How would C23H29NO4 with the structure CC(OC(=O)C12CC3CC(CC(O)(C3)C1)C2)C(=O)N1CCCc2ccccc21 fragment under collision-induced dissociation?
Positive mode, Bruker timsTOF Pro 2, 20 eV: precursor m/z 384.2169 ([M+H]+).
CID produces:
{"peakList": [[384.217, 0.19], [251.128, 1.00], [188.108, 0.02], [179.107, 0.41], [151.113, 0.90]]}
CCS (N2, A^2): 197.0
